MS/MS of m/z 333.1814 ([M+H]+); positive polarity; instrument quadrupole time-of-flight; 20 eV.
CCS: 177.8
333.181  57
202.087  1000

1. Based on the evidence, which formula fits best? C18H24N2O4
2. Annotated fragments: 202.087 C12H12NO2+
3. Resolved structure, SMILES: C(=O)(c1cn(CCOC)c2ccccc12)N1CCOC(COC)C1
